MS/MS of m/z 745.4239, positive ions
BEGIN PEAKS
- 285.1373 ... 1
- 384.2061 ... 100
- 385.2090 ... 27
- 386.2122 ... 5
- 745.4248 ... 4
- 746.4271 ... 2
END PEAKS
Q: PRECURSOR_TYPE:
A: [2M+Na]+
Q: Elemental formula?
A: C20H28FN3O2
Q: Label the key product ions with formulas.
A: 384.2061 C20H28FN3NaO2+
Q: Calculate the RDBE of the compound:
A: 8
Q: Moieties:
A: amide; urea; benzene ring; piperidine; aryl fluoride
Q: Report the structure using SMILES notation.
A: C1CCN(C(=O)NCC(C)C)CC1CC(=O)N1CCc2cc(F)ccc21
Q: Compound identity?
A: 3-[2-(5-fluoro-2,3-dihydro-1H-indol-1-yl)-2-oxoethyl]-N-(2-methylpropyl)piperidine-1-carboxamide
Q: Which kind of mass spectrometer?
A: Bruker timsTOF Pro 2
Q: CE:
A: stepped 20/40/60 eV
Q: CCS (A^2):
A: 267.5
